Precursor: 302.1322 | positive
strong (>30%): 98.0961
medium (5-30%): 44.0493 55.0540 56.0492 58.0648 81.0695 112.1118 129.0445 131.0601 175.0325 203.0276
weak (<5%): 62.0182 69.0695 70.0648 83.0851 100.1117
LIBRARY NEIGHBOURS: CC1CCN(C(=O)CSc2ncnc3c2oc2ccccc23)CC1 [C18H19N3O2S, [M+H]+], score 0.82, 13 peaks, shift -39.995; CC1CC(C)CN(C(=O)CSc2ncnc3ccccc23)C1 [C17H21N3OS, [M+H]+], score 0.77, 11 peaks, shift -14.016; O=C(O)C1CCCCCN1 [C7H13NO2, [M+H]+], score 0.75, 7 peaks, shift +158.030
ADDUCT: [M+H]+
FORMULA: C16H19N3OS
SMILES: O=C(CSc1ncnc2ccccc12)N1CCCCCC1
INSTRUMENT: Orbitrap ID-X
COLLISION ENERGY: 60% (normalized)
